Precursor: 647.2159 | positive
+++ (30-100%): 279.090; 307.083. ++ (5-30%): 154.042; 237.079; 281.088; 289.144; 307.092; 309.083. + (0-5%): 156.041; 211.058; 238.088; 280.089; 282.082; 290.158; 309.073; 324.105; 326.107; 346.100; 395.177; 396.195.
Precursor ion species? [2M+H]+
Anyone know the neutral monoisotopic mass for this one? 323.1037
Elemental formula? C15H18ClN3O3
Elemental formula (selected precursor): C30H37Cl2N6O6+
Identify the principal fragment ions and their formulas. 279.090 C14H16ClN2O2+, 237.079 C12H14ClN2O+, 154.042 C8H9ClN+
Structure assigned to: 2-[(1-acetylazetidin-3-yl)formamido]-2-(3-chlorophenyl)propanamide
Give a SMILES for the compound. CC(=O)N1CC(C(=O)NC(C)(C(N)=O)c2cccc(Cl)c2)C1
MS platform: Bruker timsTOF Pro 2
Which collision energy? 40 eV
Collision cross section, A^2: 241.9
